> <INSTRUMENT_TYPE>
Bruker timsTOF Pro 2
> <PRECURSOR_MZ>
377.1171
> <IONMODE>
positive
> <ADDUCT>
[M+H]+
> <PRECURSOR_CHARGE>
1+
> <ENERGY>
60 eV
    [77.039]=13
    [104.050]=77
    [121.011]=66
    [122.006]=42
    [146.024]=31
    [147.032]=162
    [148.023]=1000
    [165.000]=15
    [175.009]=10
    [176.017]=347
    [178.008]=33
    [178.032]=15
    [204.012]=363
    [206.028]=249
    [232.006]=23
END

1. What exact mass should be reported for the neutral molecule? 376.1093
2. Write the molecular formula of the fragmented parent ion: C18H21N2O5S+
3. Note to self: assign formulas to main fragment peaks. 206.028 C10H8NO2S+; 204.012 C10H6NO2S+; 176.017 C9H6NOS+; 104.050 C7H6N+
4. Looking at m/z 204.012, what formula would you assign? C10H6NO2S+
5. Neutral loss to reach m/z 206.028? C8H13NO3
6. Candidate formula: C18H20N2O5S
7. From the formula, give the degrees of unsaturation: 10
8. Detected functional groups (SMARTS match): amide, alcohol, benzene ring, thiazole
9. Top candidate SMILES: O=C(NCC1(CO)CCOCC1)c1cnc(-c2ccc3c(c2)OCO3)s1
10. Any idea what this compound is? 2-(1,3-dioxaindan-5-yl)-N-{[4-(hydroxymethyl)oxan-4-yl]methyl}-1,3-thiazole-5-carboxamide
